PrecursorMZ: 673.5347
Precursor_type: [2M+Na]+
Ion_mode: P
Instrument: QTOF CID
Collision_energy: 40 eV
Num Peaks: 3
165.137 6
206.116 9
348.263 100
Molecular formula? C18H35N3O2
Formula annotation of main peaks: 348.263 C18H35N3NaO2+; 206.116 C10H17NNaO2+; 165.137 C8H18N2Na+
Q: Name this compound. 1-methyl-3-{2-[(2-methylcyclohexyl)oxy]ethyl}-1-[(1-methylpiperidin-4-yl)methyl]urea
SMILES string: CC1CCCCC1OCCNC(=O)N(C)CC1CCN(C)CC1
